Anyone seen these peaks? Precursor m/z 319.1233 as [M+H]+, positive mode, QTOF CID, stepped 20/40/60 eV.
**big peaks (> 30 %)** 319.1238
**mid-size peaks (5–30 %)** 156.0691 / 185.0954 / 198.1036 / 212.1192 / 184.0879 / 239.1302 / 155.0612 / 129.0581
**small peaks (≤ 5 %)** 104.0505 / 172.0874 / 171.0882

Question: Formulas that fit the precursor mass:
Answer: C13H25Cl2FO3 (-1.4 ppm), C20H15FN2O (-2.6 ppm), C15H18N4O2S (+3.1 ppm), C10H24FN2O4PS (-5.7 ppm), C12H14N8O3 (-9.0 ppm); 59 CHNOPSFCl formulas within 10 ppm
Question: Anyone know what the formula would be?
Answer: C15H18N4O2S
Question: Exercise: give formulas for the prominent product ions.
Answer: 239.1302 C14H15N4+; 212.1192 C13H14N3+; 198.1036 C12H12N3+; 184.0879 C11H10N3+; 156.0691 C10H8N2+; 155.0612 C10H7N2+
Question: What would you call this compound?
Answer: 4-(4-methanesulfonylpiperazin-1-yl)-2-phenylpyrimidine
Question: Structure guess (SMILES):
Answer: CS(=O)(=O)N1CCN(c2ccnc(-c3ccccc3)n2)CC1
